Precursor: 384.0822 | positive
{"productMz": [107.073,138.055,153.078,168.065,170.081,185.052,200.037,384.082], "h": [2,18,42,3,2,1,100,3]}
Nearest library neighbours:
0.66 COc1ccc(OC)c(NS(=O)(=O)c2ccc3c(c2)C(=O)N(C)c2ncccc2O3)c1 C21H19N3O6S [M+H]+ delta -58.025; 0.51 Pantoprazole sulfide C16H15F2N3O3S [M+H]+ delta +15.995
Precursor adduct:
[M+H]+
Formula:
C16H15F2N3O4S
Which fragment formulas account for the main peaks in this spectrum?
200.037 C8H10NO3S+, 153.078 C8H11NO2+, 138.055 C7H8NO2+
Any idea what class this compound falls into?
Sulfinylbenzimidazoles
Proposed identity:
pantoprazole
Propose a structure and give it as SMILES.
FC(F)Oc1ccc2nc([S+]([O-])Cc3nccc(OC)c3OC)[nH]c2c1
Instrument:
Orbitrap ID-X
Collision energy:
NCE 15
